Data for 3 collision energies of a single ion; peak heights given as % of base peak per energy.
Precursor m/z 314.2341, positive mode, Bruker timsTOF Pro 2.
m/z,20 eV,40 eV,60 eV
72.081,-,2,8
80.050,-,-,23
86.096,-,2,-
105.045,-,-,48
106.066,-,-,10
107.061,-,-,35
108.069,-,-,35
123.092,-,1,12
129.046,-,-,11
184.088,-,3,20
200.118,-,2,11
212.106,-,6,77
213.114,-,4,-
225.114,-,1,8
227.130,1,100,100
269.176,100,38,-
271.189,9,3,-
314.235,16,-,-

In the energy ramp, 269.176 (C16H21N4+) starts as the base peak and 227.130 (C13H15N4+) ends as it.
Q: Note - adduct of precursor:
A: [M+H]+
Q: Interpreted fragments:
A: 269.176 C16H21N4+, 227.130 C13H15N4+, 212.106 C12H12N4+, 200.118 C12H14N3+, 184.088 C11H10N3+, 108.069 C6H8N2+, 107.061 C6H7N2+, 105.045 C6H5N2+
Q: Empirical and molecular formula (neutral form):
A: C18H27N5
Q: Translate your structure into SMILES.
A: CCc1cc(N(CCN(C)C)C(C)C)nc(-c2ccncc2)n1
